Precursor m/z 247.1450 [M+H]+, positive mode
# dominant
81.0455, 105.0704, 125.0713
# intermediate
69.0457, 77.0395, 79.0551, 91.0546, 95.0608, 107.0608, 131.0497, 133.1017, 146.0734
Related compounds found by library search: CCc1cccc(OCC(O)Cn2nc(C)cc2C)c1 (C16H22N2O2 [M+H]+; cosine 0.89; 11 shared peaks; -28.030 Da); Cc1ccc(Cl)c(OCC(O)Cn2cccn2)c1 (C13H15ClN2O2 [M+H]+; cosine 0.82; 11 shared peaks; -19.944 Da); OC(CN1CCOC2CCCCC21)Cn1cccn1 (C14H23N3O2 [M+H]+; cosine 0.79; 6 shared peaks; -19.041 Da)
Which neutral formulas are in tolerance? C11H19FN2O3 (-1.0 ppm), C12H23O3P (-3.1 ppm), C14H18N2O2 (+3.6 ppm), C9H19ClN6 (+7.1 ppm), C7H15FN8O (+9.9 ppm); 8 CHNOPSFCl formulas within 10 ppm
Formula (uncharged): C14H18N2O2
Marker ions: 77.0395 = phenyl
Substructure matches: alcohol, benzene ring, pyrazole
Annotated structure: Cc1ccc(C)c(OCC(O)Cn2cccn2)c1
Which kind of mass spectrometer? Bruker timsTOF Pro 2
Energy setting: 40 eV
Collision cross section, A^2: 158.5
